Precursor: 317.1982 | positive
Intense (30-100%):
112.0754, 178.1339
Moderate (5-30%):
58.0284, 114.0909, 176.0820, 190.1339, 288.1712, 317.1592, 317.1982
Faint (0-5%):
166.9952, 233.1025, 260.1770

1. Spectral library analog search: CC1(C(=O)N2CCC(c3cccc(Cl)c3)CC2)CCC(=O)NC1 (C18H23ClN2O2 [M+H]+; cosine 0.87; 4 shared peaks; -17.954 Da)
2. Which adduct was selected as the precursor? [M+H]+
3. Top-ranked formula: C17H24N4O2
4. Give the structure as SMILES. c1(C2CCN(C(=O)C3(C)CCC(=O)NC3)CC2)nccc(C)n1
5. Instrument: Orbitrap ID-X
6. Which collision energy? 30% (normalized)
